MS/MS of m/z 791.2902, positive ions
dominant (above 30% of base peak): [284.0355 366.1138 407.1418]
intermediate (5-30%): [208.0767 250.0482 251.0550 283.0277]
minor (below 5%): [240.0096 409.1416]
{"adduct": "[2M+Na]+", "formula": "C21H24N2O3S", "smiles": "Cc1noc(C)c1NC(=O)c1oc2ccccc2c1CSC1CCCCC1", "instrument": "Bruker timsTOF Pro 2", "collision_energy": "60 eV", "ccs": "273.0"}
